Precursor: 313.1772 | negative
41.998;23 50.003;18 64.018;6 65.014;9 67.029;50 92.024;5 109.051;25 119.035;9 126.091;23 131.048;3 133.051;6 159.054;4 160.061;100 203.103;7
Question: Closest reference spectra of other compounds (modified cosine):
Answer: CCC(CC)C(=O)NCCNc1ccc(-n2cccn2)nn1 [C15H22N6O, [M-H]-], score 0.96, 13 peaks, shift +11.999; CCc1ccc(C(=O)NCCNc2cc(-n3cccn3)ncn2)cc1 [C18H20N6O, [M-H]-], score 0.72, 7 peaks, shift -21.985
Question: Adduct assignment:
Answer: [M-H]-
Question: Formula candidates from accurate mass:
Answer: C12H27FN2O6 (-2.7 ppm), C16H22N6O (-3.3 ppm), C18H25F3O (-4.1 ppm), C8H24ClFN10 (-4.2 ppm); 12 CHNOPSFCl formulas within 5 ppm
Question: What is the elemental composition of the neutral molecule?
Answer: C16H22N6O
Question: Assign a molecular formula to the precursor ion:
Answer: C16H21N6O-
Question: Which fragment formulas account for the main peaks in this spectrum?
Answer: 203.103 C9H11N6-, 160.061 C7H6N5-, 133.051 C6H5N4-, 67.029 C3H3N2-, 65.014 C3HN2-, 64.018 C4H2N-, 50.003 C3N-, 41.998 CNO-
Question: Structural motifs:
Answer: amide; pyrazole
Question: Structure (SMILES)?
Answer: O=C(NCCNc1ccc(-n2cccn2)nn1)C1CCCCC1
Question: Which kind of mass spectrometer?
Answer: Orbitrap ID-X
Question: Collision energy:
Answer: NCE 60%
